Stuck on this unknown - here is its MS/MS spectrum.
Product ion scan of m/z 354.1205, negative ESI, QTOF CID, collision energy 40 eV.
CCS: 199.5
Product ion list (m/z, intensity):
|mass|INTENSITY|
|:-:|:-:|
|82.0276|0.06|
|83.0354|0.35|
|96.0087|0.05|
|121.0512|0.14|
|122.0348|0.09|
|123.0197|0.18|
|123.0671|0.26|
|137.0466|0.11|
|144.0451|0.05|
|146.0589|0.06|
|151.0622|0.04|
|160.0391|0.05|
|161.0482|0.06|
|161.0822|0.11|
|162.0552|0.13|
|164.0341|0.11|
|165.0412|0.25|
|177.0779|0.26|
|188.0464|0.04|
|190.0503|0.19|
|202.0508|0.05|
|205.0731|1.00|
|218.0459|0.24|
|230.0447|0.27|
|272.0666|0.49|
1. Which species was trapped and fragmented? [M-H]-
2. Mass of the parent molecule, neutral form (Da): 355.1281
3. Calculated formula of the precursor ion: C17H16N5O4-
4. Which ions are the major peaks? 230.0447 C12H8NO4-; 205.0731 C9H9N4O2-; 83.0354 C2H3N4-
5. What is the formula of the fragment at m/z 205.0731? C9H9N4O2-
6. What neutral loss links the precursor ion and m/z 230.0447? C5H8N4
7. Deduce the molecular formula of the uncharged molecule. C17H17N5O4
8. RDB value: 12
9. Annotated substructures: amide; lactam; benzene ring
10. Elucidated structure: O=C(Nc1nncn1C1CC1)C1CC(=O)N(c2ccc3c(c2)OCO3)C1
11. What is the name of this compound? 1-(1,3-dioxaindan-5-yl)-N-(4-cyclopropyl-4H-1,2,4-triazol-3-yl)-5-oxopyrrolidine-3-carboxamide
